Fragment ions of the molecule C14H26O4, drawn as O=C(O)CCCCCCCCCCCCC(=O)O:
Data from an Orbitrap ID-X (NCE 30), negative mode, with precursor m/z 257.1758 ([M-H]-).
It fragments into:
'257.175','42' [C14H25O4-] '239.165','100' [C14H23O3-] '213.184','3' [C13H25O2-] '195.175','72' [C13H23O-]
